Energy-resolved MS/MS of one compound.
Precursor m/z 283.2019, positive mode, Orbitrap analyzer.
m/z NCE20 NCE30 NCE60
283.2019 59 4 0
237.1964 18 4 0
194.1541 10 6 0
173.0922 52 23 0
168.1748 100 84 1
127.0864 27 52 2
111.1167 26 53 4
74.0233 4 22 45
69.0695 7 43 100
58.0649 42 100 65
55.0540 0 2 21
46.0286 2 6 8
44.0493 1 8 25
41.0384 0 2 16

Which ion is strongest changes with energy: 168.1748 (C11H22N+) at the low end, 69.0695 (C5H9+) at the high end.
Adduct	[M+H]+
Formula	C15H26N2O3
Smiles	CCC1CCC(N(C(=O)CC(N)C(=O)O)C2CC2)CC1
